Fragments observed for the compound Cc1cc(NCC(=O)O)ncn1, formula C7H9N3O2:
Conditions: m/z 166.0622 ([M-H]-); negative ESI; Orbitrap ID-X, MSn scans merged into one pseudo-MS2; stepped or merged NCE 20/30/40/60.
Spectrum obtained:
93.0456	100
122.0721	51
95.0611	22
106.0408	21
166.0620	18
65.0142	15
41.0143	4
